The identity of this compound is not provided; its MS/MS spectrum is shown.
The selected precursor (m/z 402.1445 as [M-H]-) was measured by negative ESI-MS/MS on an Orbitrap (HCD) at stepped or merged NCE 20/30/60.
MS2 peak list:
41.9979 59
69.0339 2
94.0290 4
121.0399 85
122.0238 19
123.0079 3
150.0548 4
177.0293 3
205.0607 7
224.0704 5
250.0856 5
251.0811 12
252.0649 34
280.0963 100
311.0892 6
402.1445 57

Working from [M-H]-: M = 402.1445 + 1.0073 = 403.1518 Da.
5 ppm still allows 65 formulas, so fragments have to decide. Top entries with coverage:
C16H18FN9O3 +0.3 ppm, 98%
C18H22ClN7O2 -1.4 ppm, 99%
C13H19F2N9O4 -2.6 ppm, 100%
C23H21N3O4 -3.5 ppm, 100%
Tied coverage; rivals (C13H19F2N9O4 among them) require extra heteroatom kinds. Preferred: C23H21N3O4, -3.5 ppm, RDBE 15.
Reading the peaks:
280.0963 C17H14NO3-, loss of C6H6N2O
252.0649 C15H10NO3-, loss of C8H10N2O
251.0811 C15H11N2O2-, loss of C8H9NO2
205.0607 C10H9N2O3-, loss of C13H11NO
122.0238 C6H4NO2-, loss of C17H16N2O2
121.0399 C6H5N2O-, loss of C17H15NO3
41.9979 CNO-, loss of C22H20N2O3; cyanate
This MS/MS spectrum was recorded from O=C(NC(Cc1ccccc1)C(=O)Nc1ccc2c(c1)OCCO2)c1cccnc1, which has the formula C23H21N3O4.
